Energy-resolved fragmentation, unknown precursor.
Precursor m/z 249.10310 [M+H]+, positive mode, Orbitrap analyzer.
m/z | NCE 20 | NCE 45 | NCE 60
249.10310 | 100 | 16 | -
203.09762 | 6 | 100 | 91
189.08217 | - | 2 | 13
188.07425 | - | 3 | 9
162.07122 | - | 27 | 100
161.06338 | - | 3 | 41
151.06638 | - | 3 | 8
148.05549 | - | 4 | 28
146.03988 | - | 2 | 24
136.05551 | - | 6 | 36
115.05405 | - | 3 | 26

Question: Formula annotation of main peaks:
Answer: 203.09762 C12H12FN2+, 189.08217 C11H10FN2+
Question: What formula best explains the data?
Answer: C13H13FN2O2
Question: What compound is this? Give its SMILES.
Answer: Cc1nn(-c2ccc(F)cc2)c(C)c1CC(=O)O
